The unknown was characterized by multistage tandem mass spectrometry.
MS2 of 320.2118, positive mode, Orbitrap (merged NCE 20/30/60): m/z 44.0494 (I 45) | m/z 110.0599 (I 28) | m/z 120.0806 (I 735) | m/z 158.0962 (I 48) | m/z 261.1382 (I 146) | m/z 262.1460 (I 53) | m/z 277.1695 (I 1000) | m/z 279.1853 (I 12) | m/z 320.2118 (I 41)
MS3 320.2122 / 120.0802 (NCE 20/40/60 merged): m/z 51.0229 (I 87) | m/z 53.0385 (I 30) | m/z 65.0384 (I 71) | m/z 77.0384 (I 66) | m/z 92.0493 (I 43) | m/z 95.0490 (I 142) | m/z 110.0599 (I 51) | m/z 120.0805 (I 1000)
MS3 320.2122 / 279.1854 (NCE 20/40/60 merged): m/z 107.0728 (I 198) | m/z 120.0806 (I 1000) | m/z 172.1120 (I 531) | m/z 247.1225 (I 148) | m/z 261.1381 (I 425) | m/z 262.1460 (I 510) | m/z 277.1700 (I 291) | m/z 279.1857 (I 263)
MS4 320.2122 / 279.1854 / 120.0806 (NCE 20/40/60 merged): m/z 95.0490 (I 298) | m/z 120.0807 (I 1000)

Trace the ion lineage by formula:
C21H26N3+, minus C13H16N2 gives C8H10N+
C21H26N3+, minus C2H3N gives C19H23N2+, minus C11H13N gives C8H10N+
adduct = [M+H]+
formula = C21H25N3
class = N-alkylindoles
name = Dimebolin
smiles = Cc1ccc2c(c1)c1c(n2CCc2ccc(C)nc2)CCN(C)C1
